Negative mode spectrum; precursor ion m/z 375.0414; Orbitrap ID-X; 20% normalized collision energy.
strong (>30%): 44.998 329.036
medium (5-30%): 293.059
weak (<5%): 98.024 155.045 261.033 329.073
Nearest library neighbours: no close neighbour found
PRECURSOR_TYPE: [M+HCOO]-
Neutral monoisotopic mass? 330.0441
Formula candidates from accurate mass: C14H16ClFN2S2 (+1.4 ppm), C13H15ClN2O4S (-2.8 ppm), C12H7FN8OS (-4.7 ppm), C21H11ClO2 (-4.7 ppm); 55 CHNOPSFCl formulas within 5 ppm
Which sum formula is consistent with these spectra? C13H15ClN2O4S
Formula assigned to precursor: C14H16ClN2O6S-
Label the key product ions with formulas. 329.036 C13H14ClN2O4S-; 293.059 C13H13N2O4S-
Which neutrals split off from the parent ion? CH2O2 (formic acid from the adduct) to 329.036
Resolved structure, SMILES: COC(CNC(=O)CN1C(=O)CCC1=O)c1ccc(Cl)s1
